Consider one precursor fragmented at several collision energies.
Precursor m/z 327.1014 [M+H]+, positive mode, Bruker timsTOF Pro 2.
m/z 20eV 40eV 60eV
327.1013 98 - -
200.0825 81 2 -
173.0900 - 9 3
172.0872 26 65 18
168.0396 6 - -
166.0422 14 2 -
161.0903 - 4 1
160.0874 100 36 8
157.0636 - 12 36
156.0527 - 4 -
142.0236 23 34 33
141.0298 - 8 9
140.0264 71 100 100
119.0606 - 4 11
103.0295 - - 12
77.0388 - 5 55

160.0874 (C9H10N3+) rules the low-energy spectrum, and 140.0264 (C7H7ClN+) rules the high-energy one.
Fragment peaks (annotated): 200.0825 C11H10N3O+, 172.0872 C10H10N3+, 166.0422 C9H9ClN+, 160.0874 C9H10N3+, 140.0264 C7H7ClN+, 119.0606 C7H7N2+, 103.0295 C6H3N2+, 77.0388 C6H5+. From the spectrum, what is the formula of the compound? C17H15ClN4O. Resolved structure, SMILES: CN(c1ccc(C#N)cn1)C1CCN(c2ccccc2Cl)C1=O. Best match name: 6-{[1-(2-chlorophenyl)-2-oxopyrrolidin-3-yl](methyl)amino}pyridine-3-carbonitrile.
